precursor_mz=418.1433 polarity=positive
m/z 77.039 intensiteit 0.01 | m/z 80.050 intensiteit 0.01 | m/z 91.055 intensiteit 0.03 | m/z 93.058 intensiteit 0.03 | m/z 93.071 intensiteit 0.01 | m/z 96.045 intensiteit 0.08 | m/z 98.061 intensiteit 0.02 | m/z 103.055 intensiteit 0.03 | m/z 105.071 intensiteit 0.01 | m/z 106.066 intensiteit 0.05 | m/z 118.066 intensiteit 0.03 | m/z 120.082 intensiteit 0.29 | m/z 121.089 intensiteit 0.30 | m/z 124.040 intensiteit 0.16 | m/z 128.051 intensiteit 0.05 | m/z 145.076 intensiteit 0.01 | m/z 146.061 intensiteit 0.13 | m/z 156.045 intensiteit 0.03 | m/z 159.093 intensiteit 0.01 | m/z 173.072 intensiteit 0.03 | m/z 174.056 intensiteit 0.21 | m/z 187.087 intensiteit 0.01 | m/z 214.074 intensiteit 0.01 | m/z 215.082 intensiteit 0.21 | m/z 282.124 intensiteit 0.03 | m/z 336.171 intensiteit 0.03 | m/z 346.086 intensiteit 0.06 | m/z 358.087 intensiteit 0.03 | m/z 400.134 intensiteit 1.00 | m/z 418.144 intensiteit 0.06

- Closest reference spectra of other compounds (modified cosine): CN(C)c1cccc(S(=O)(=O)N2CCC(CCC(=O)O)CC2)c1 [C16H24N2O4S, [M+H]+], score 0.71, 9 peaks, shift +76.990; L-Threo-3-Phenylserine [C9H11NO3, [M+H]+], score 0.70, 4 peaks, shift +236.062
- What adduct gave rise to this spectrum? [M+H]+
- Monoisotopic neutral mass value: 417.1358
- Possible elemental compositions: C20H23N3O5S (+0.4 ppm), C20H29ClFNOS2 (-0.7 ppm), C12H22ClF6N5O2 (-1.4 ppm), C15H23F4N3O4S (+3.6 ppm); 167 CHNOPSFCl formulas within 10 ppm
- What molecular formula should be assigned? C20H23N3O5S
- Main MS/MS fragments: 400.134 C20H22N3O4S+; 215.082 C12H11N2O2+; 124.040 C6H6NO2+; 121.089 C8H11N+; 120.082 C8H10N+
- Identify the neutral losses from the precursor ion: H2O (water) to 400.134
- Structure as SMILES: c1ccc(NC(=O)c2oc(C)nc2C)cc1S(=O)(=O)N1CC2CC3CC2C1C3O
- Which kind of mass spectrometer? Bruker timsTOF Pro 2
- Energy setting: 20/40/60 eV combined
- Collision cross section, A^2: 184.9
